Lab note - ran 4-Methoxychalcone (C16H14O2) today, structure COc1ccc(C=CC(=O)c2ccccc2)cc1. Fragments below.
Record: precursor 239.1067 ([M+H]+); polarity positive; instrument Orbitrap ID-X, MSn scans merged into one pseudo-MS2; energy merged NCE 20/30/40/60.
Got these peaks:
51.023, 64
77.038, 56
90.046, 41
95.049, 36
105.033, 68
133.065, 59
161.060, 87
239.107, 100
